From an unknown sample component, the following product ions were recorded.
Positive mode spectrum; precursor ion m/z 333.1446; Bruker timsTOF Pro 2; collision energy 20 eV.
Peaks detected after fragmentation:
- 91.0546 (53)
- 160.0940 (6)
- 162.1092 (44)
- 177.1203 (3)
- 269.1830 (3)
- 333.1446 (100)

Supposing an [M+H]+ ion, M works out to 333.1446 - 1.0073 = 332.1373 Da.
62 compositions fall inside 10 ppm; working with C15H22F2N2O2S (+1.0 ppm; RDBE 5).
Product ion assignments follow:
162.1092 C8H14F2N+, loss of C7H9NO2S
160.0940 C8H12F2N+, loss of C7H11NO2S
91.0546 C7H7+, loss of C8H16F2N2O2S; benzyl/tropylium
Likely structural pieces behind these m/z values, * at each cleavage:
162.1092 *CC1CCN(CC(F)F)CC1
160.0940 *CC1CCN(CC(F)F)CC1
91.0546 *Cc1ccccc1
Correct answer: O=S(=O)(Cc1ccccc1)NCC1CCN(CC(F)F)CC1 with formula C15H22F2N2O2S
